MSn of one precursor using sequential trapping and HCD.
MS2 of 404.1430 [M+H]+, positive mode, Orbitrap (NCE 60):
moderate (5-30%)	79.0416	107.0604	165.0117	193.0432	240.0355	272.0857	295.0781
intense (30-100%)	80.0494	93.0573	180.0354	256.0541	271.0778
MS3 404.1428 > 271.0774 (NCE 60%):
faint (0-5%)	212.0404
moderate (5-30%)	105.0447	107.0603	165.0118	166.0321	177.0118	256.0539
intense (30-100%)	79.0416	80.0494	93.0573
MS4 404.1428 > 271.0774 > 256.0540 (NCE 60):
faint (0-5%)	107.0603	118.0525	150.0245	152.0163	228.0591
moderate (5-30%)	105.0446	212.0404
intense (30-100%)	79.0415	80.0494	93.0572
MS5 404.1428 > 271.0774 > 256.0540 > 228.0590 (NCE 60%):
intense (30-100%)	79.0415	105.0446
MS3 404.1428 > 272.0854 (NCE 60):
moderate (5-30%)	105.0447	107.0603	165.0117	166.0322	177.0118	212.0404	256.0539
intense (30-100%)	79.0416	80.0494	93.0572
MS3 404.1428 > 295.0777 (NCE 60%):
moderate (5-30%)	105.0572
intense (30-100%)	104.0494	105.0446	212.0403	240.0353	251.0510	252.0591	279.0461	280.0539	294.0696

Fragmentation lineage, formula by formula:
C23H22N3O2S+ -(C9H9O)-> C14H13N3OS+ -(CH3)-> C13H10N3OS+ -(CO)-> C12H10N3S+
C23H22N3O2S+ -(C9H8O)-> C14H14N3OS+
Proposed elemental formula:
C23H21N3O2S
Please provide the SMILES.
c1ccccc1CCC(=O)N(Cc1ccncc1)c1nc2ccc(OC)cc2s1
